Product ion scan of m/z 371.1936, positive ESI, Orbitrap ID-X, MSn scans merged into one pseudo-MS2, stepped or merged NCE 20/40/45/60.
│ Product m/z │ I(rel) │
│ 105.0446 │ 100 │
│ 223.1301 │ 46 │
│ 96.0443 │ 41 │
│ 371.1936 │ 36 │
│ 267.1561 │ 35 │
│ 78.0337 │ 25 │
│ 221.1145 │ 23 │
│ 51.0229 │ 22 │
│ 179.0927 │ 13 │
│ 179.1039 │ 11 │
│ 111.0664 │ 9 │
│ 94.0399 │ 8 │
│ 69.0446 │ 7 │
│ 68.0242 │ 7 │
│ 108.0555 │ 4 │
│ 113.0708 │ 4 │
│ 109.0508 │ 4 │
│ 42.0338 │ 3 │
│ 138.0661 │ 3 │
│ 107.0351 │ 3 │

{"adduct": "[M+H]+", "neutral_mass": "370.1866", "candidate_formulas": "C17H22N8O2 (-0.7 ppm), C14H31N2O7P (-1.5 ppm), C16H32ClFN2O2S (+1.7 ppm), C14H23FN8O3 (-3.8 ppm), C16H34O5S2 (+4.2 ppm); 31 CHNOPSFCl formulas within 5 ppm", "formula": "C17H22N8O2", "smiles": "C(=NNc1nc(N2CCOCC2)nc(N2CCOCC2)n1)c1ccccn1"}
